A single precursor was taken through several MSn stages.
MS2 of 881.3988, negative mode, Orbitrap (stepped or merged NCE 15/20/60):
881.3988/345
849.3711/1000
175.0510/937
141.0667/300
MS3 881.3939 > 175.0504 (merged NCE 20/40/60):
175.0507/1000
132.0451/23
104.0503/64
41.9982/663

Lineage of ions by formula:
C49H53N8O8- -(C40H46N6O6)-> C9H7N2O2-
adduct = [M-H]-
formula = C49H54N8O8
smiles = COCC1CC(c2ncc(-c3ccc4c(c3)COc3cc5c(ccc6[nH]c(C7CCC(C)N7C(=O)C(NC(=O)OC)C(C)C)nc65)cc3-4)[nH]2)N(C(=O)C(NC(=O)OC)c2ccccc2)C1
name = Velpatasvir
